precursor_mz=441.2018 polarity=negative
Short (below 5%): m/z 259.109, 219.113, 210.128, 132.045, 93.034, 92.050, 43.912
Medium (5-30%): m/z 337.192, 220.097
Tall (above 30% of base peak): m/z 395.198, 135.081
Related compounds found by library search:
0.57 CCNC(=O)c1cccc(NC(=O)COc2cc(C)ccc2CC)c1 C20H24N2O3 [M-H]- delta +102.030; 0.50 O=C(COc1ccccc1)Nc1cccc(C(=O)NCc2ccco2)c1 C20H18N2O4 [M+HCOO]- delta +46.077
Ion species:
[M+HCOO]-
Monoisotopic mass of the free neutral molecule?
396.2049
Which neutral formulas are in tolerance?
C19H32F3O3P (-1.3 ppm), C13H26F2N8O4 (-2.3 ppm), C23H28N2O4 (-3.3 ppm), C15H30ClFN6O3 (-4.0 ppm); 37 CHNOPSFCl formulas within 5 ppm
Which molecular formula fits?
C23H28N2O4
PRECURSOR_FORMULA:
C24H29N2O6-
Formula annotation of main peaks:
337.192 C21H25N2O2-, 210.128 C15H16N-, 135.081 C9H11O-
Precursor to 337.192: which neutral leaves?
C3H4O4
Top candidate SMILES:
CC(C)c1ccccc1OCC(=O)Nc1ccc(C(=O)NCC2CCCO2)cc1
MS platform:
Orbitrap ID-X
Collision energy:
merged NCE 15/20/60
